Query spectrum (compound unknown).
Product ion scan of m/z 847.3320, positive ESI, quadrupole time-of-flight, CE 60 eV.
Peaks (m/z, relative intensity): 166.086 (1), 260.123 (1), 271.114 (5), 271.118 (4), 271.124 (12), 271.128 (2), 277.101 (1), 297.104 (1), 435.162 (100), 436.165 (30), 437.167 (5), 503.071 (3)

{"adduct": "[2M+Na]+", "formula": "C22H22F2N4O2", "groups": "amide; tertiary amine; benzene ring; piperidine; aryl fluoride", "smiles": "O=C(CCN1CCCC(c2nc(-c3ccc(F)cc3)no2)C1)Nc1cccc(F)c1"}
